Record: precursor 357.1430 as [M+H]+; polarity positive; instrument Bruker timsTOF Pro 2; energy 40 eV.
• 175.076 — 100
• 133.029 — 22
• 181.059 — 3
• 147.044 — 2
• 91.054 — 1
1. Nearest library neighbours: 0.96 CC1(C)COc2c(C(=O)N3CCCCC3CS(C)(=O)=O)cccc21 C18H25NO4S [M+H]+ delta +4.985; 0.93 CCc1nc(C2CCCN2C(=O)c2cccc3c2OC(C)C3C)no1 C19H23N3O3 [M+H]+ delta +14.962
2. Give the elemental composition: C17H19F3N2O3
3. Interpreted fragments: 175.076 C11H11O2+; 133.029 C8H5O2+
4. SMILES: CC1(C)COc2c(C(=O)N3CCN(CC(F)(F)F)C(=O)C3)cccc21
